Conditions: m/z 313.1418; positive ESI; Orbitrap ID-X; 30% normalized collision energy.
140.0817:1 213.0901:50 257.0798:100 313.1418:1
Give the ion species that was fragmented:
[M+H]+
Q: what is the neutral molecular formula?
C14H21ClN4O2
Product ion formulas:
257.0798 C10H14ClN4O2+; 213.0901 C9H14ClN4+
Annotated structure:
Cc1nc(Cl)cc(N2CCN(C(=O)OC(C)(C)C)CC2)n1
